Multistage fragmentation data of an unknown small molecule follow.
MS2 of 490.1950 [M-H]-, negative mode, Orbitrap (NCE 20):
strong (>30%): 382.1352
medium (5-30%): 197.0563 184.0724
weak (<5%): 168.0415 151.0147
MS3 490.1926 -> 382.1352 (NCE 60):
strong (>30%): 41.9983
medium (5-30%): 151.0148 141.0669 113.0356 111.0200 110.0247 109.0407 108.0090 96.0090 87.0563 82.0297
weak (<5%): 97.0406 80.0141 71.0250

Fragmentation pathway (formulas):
C22H28N5O8- -(C7H8O)-> C15H20N5O7-
Chemical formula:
C22H29N5O8
Translate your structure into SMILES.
CCOC(=O)C=CC(=O)N(CC(N)=O)NC(=O)C(C)NC(=O)C(C)NC(=O)OCc1ccccc1
